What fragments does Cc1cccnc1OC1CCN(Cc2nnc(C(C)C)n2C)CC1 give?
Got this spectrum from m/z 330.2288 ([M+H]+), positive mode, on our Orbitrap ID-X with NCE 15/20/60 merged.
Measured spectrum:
peak_mz;Intensity
42.034;8
96.081;51
110.060;10
138.102;30
162.091;15
205.134;21
221.176;100
330.229;16
